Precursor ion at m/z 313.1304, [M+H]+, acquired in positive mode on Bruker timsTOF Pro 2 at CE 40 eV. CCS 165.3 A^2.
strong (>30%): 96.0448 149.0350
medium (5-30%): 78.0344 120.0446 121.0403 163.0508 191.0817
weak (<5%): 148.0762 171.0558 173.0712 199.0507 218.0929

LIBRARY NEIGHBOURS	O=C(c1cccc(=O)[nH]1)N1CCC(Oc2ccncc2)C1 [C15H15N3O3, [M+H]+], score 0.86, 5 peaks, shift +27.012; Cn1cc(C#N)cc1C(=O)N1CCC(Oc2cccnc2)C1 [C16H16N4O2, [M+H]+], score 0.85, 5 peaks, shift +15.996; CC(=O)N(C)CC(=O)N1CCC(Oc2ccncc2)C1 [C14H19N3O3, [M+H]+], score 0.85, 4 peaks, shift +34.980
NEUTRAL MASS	312.1222
CANDIDATE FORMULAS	C16H16N4O3 (+2.8 ppm), C14H13FN8 (-5.1 ppm), C13H22F2O4S (+7.8 ppm), C13H20N4O3S (-8.0 ppm), C16H19ClF2N2 (+8.5 ppm); 41 CHNOPSFCl formulas within 10 ppm
FORMULA	C16H16N4O3
FRAGMENTS	149.0350 C7H5N2O2+; 121.0403 C6H5N2O+; 96.0448 C5H6NO+
GROUPS	amide; pyridine; pyrrolidine
SMILES	NC(=O)c1ccc(C(=O)N2CCC(Oc3cccnc3)C2)cn1
NAME	5-[3-(pyridin-3-yloxy)pyrrolidine-1-carbonyl]pyridine-2-carboxamide
